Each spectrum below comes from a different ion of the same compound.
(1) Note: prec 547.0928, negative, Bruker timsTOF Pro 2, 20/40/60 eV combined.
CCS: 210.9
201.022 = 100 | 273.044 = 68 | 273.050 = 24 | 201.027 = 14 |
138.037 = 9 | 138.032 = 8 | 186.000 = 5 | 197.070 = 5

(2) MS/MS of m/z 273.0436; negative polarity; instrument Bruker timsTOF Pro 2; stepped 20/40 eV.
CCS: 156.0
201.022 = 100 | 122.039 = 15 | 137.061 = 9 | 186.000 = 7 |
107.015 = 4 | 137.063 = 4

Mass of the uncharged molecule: 274.0500 from 547.0928 as [2M-H]-; 274.0509 from 273.0436 as [M-H]-.
Question: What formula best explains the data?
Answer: C11H14O6S
Question: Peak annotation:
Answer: from the [M-H]- precursor, 201.022 C8H9O4S-; 186.000 C7H6O4S-; 137.061 C8H9O2-; 122.039 C7H6O2-
Question: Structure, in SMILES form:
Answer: COc1ccc(S(=O)(=O)CCC(=O)O)cc1OC
